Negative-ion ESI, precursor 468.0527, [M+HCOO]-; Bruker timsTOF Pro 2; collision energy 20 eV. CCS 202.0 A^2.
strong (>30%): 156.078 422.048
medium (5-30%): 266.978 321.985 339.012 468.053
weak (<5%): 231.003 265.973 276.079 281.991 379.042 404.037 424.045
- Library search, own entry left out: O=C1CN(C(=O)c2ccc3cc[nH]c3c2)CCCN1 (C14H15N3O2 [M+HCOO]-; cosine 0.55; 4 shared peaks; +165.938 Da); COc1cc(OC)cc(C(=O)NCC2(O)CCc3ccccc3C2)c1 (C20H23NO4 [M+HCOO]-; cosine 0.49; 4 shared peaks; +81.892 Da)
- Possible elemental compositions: C11H18N7O5PS2 (-0.8 ppm), C19H16Cl2FN3O3 (-1.8 ppm), C14H9F3N9O2P (-5.7 ppm); 265 CHNOPSFCl formulas within 10 ppm
- Molecular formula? C19H16Cl2FN3O3
- Formula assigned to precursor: C20H17Cl2FN3O5-
- Determine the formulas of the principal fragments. 422.048 C19H15Cl2FN3O3-; 266.978 C13H6Cl2FO-; 156.078 C6H10N3O2-
- Which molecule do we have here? 2-(4-{3',4'-dichloro-5-fluoro-[1,1'-biphenyl]-2-carbonyl}-2-oxopiperazin-1-yl)acetamide
- What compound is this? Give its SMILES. NC(=O)CN1CCN(C(=O)c2ccc(F)cc2-c2ccc(Cl)c(Cl)c2)CC1=O
